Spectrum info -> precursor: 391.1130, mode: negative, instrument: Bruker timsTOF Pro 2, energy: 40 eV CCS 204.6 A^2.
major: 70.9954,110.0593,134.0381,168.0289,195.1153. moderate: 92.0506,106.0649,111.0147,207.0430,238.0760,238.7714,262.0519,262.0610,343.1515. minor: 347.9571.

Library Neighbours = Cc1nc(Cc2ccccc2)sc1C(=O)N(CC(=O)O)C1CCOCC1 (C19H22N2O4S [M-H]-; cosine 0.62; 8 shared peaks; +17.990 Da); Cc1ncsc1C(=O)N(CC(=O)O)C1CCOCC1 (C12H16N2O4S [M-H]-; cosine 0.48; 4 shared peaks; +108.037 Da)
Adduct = [M-H]-
Formula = C19H21FN2O4S
Fragments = 111.0147 C5H5NS-, 110.0593 C6H8NO-, 106.0649 C7H8N-, 92.0506 C6H6N-
Smiles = Cc1nc(Cc2ccc(F)cc2)sc1C(=O)N(CC(=O)O)C1CCOCC1
Name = 2-(1-{2-[(4-fluorophenyl)methyl]-4-methyl-1,3-thiazol-5-yl}-N-(oxan-4-yl)formamido)acetic acid
